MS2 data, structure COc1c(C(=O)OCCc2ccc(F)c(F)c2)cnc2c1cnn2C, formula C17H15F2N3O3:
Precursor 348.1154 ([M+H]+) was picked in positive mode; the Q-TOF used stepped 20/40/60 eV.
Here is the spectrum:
93.0455 | 6; 120.0561 | 7; 132.0564 | 16; 141.0519 | 3; 148.0511 | 8; 149.0587 | 6; 162.0670 | 3; 164.0828 | 3; 176.0463 | 59; 208.0727 | 66; 348.1166 | 100
